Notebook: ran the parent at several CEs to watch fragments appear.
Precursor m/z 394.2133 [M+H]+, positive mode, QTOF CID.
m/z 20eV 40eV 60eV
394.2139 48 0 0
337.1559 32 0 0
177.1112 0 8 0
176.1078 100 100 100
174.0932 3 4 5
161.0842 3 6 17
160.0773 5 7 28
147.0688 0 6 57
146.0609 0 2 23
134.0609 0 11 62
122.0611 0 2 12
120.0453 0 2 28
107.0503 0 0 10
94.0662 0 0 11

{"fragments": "337.1559 C20H21N2O3+, 176.1078 C11H14NO+, 161.0842 C10H11NO+, 160.0773 C10H10NO+, 147.0688 C9H9NO+, 146.0609 C9H8NO+, 134.0609 C8H8NO+, 122.0611 C7H8NO+", "formula": "C23H27N3O3", "smiles": "CCC1CN(CC(=O)NCc2cccc(C(=O)NC3CC3)c2)c2ccccc2O1", "name": "N-cyclopropyl-3-{[2-(2-ethyl-3,4-dihydro-2H-1,4-benzoxazin-4-yl)acetamido]methyl}benzamide"}
